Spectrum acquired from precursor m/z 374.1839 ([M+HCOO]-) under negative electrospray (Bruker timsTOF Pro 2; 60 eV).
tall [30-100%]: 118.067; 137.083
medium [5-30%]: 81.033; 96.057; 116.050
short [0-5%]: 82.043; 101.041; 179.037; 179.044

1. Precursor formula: C18H24N5O4-
2. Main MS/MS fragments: 137.083 C6H9N4-, 118.067 C8H8N-, 116.050 C8H6N-
3. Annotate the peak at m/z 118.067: C8H8N-
4. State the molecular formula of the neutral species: C17H23N5O2
5. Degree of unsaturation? 9
6. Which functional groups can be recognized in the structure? urea; benzene ring
7. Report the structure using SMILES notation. CCOC(CNC(=O)NC1CCc2ncnn2C1)c1ccccc1
